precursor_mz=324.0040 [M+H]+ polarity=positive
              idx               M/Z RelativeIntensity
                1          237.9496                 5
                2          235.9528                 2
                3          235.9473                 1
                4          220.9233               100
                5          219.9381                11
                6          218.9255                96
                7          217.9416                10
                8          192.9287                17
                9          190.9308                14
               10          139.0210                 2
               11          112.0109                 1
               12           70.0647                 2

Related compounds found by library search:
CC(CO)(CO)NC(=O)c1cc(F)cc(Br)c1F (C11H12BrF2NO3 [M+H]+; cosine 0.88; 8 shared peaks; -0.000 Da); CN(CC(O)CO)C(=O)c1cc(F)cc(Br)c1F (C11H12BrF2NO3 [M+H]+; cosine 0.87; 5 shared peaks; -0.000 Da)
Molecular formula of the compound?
C11H12BrF2NO3
Annotated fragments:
237.9496 C9H5BrNO2+, 218.9255 C7H2BrF2O+, 217.9416 C7H3BrF2N+, 190.9308 C6H2BrF2+
Please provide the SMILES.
CC(O)C(CO)NC(=O)c1cc(F)cc(Br)c1F
Library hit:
3-bromo-N-[(2R,3R)-1,3-dihydroxybutan-2-yl]-2,5-difluorobenzamide
Instrument:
Bruker timsTOF Pro 2
Energy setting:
40 eV
Collision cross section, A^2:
158.4
